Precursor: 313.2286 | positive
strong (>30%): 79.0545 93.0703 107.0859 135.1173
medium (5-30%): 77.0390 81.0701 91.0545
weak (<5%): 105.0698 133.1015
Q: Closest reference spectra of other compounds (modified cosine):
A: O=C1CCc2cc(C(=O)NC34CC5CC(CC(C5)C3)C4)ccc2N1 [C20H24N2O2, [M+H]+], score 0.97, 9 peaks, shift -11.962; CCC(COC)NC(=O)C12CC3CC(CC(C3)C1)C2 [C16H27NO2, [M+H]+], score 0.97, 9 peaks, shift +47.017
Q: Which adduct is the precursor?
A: [M+H]+
Q: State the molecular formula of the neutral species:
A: C20H28N2O
Q: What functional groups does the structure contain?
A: amide; secondary amine; benzene ring
Q: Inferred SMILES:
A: Cc1ccc(CNC(=O)CNC23CC4CC(CC(C4)C2)C3)cc1
Q: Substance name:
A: 2-[(adamantan-1-yl)amino]-N-[(4-methylphenyl)methyl]acetamide
Q: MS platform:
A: Bruker timsTOF Pro 2
Q: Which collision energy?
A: 60 eV
Q: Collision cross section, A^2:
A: 185.0
